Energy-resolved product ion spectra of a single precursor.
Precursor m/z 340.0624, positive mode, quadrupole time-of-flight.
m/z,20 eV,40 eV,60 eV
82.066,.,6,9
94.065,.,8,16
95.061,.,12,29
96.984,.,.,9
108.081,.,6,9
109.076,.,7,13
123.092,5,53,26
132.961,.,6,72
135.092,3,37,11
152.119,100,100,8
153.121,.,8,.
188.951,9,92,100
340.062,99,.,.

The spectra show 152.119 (C8H14N3+) as the strongest signal at low energy, with 188.951 (C7H3Cl2O2+) taking its place at high energy.
{"adduct": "[M+H]+", "fragments": "188.951 C7H3Cl2O2+; 152.119 C8H14N3+; 135.092 C8H11N2+; 132.961 C5H3Cl2+; 123.092 C7H11N2+; 109.076 C6H9N2+; 95.061 C5H7N2+; 94.065 C6H8N+", "formula": "C15H15Cl2N3O2", "smiles": "Cn1cc(C2CCN(C(=O)c3c(O)cc(Cl)cc3Cl)C2)cn1"}
